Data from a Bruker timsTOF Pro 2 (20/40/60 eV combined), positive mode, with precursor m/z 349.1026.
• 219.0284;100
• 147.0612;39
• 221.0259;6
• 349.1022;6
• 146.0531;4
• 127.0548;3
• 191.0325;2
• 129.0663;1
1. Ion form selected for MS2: [M+H]+
2. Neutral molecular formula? C17H17FN2O3S
3. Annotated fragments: 221.0259 C11H9O3S+; 219.0284 C12H8FOS+
4. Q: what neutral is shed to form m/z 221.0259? C6H9FN2
5. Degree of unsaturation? 10
6. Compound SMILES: Cc1cc(C(=O)N2CCOC(C(N)=O)C2)sc1-c1ccc(F)cc1
7. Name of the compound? 4-[5-(4-fluorophenyl)-4-methylthiophene-2-carbonyl]morpholine-2-carboxamide
